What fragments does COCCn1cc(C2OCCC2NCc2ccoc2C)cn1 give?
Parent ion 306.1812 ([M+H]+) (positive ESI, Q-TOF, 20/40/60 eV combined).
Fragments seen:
strong (>30%): 95.049 [C6H7O+]
medium (5-30%): 139.087 [C7H11N2O+] 212.140 [C10H18N3O2+] 221.129 306.182 [C16H24N3O3+]
